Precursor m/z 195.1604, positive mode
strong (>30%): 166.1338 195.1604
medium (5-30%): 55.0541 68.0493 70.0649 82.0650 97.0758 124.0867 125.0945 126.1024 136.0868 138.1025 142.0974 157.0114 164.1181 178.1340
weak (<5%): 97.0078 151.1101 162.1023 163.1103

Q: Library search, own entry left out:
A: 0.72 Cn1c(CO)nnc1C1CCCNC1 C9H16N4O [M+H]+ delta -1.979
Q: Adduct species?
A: [M+H]+
Q: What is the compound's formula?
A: C10H18N4
Q: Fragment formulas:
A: 178.1340 C10H16N3+, 166.1338 C9H16N3+, 70.0649 C4H8N+
Q: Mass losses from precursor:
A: H3N (ammonia) to 178.1340
Q: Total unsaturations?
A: 4
Q: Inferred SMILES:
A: CC(C)c1nnc2n1CC(CN)CC2
Q: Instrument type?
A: Orbitrap ID-X
Q: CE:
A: NCE 45
